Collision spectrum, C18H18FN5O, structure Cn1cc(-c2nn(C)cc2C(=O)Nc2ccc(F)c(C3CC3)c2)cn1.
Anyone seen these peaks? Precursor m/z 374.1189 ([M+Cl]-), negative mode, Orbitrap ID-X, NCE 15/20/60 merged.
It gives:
DOMINANT [>30%]: 154.0869	278.1389	338.1418 | INTERMEDIATE [5-30%]: 140.0712	150.0723
